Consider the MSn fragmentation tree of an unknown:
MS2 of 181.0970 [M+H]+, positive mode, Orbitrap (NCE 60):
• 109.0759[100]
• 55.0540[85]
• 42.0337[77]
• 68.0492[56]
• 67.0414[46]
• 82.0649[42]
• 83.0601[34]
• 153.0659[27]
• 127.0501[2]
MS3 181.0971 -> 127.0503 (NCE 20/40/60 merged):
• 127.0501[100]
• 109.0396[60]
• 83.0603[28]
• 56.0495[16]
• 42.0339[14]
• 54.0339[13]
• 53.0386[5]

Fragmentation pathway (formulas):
C9H13N2O2+ -(C4H6)-> C5H7N2O2+
FORMULA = C9H12N2O2
SMILES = Cn1ncc(C2CCC2)c1C(=O)O
